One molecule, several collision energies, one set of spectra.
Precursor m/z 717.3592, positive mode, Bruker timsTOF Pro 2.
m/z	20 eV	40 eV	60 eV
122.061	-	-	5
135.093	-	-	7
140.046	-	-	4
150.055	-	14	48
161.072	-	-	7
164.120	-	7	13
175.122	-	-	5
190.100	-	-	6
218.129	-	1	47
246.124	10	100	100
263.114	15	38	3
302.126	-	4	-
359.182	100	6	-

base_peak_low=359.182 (C17H23N6O3+); base_peak_high=246.124 (C13H16N3O2+)
Selected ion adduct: [2M+H]+. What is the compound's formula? C17H22N6O3. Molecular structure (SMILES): O=C(C1CC(=O)N(C2CC2)C1c1cnn(C)c1C)N(C)Cc1ncon1.
